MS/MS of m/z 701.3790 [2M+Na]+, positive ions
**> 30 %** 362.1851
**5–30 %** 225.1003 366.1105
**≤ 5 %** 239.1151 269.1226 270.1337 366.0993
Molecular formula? C20H25N3O2
Formula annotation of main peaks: 225.1003 C12H14N2NaO+
Suggested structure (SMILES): O=C1C(N(CCO)Cc2cccnc2)CCCN1Cc1ccccc1
Which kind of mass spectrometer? Bruker timsTOF Pro 2
Which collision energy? 60 eV
Collision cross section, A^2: 252.3
